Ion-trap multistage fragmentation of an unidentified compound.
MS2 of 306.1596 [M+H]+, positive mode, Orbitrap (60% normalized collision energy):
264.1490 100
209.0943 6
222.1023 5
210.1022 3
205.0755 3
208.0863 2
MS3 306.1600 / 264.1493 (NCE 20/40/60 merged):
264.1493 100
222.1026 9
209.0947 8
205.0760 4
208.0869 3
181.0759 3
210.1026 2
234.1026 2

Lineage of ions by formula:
C19H20N3O+, minus C2H2O gives C17H18N3+
formula: C19H19N3O
smiles: CC(=O)Nc1nc2c(c(-c3ccccc3)c1C#N)CCCCC2
